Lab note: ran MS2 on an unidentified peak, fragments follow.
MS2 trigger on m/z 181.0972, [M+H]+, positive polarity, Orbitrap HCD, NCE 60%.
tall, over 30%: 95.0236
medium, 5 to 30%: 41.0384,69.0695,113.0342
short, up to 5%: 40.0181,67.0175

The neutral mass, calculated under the [M+H]+ assumption, is 181.0972 - 1.0073 = 180.0899 Da.
No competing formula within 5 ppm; C9H12N2O2 fits at +0.3 ppm with RDBE 5.
Fragment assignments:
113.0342 C4H5N2O2+, loss of C5H8
95.0236 C4H3N2O+, loss of C5H10O
69.0695 C5H9+, loss of C4H4N2O2
41.0384 C3H5+, loss of C6H8N2O2
Explained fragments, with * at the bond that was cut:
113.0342 *n1nccc1C(=O)O
95.0236 *C(=O)c1ccnn1*
69.0695 *C1CCCC1
Hit: 1-cyclopentyl-1H-pyrazole-5-carboxylic acid, C9H12N2O2, O=C(O)c1ccnn1C1CCCC1
